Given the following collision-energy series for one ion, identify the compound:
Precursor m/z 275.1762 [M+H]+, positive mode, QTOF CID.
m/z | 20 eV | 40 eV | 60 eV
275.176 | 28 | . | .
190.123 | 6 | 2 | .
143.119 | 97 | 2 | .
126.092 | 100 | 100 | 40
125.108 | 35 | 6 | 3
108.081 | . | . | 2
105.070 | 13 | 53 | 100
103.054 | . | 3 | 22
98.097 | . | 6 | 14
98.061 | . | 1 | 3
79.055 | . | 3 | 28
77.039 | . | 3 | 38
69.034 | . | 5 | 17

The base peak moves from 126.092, C7H12NO+, at the lowest energy to 105.070, C8H9+, at the highest.
{"fragments": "143.119 C7H15N2O+, 126.092 C7H12NO+, 125.108 C7H13N2+, 105.070 C8H9+, 103.054 C8H7+, 98.097 C6H12N+, 79.055 C6H7+, 77.039 C6H5+", "formula": "C16H22N2O2", "smiles": "Cc1cccc(CC(=O)NC(C)CN2CCCC2=O)c1"}
